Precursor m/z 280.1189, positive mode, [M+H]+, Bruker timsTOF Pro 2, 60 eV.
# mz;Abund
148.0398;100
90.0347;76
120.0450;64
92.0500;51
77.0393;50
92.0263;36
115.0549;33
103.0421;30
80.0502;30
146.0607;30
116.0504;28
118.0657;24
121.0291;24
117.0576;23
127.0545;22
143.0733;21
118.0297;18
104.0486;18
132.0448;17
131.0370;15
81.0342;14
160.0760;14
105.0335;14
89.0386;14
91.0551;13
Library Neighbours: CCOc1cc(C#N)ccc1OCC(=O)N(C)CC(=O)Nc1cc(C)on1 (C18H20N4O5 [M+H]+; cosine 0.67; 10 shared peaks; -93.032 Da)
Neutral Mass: 279.1107
Formula: C14H17NO5
Diagnostic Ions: 77.0393 = phenyl
Smiles: C(Oc1cccc(NC(=O)C2CC(OC)C2)c1)C(=O)O
Name: 2-[3-(3-methoxycyclobutaneamido)phenoxy]acetic acid
